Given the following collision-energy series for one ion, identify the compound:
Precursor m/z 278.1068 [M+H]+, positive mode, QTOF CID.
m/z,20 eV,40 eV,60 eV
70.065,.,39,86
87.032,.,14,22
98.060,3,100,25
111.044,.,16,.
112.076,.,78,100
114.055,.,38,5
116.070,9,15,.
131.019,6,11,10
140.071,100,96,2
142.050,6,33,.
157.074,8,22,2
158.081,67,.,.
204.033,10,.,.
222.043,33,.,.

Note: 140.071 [C7H10NO2+] is the top peak at low CE, replaced by 112.076 [C6H10NO+] once the energy is high.
Q: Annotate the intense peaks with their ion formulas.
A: 222.043 C7H12NO5S+, 158.081 C7H12NO3+, 157.074 C7H11NO3+, 142.050 C6H8NO3+, 140.071 C7H10NO2+, 116.070 C5H10NO2+, 114.055 C5H8NO2+, 112.076 C6H10NO+
Q: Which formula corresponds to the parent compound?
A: C11H19NO5S
Q: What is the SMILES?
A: CC(C)(C)S(=O)(=O)CC(=O)N1CCC(C(=O)O)C1
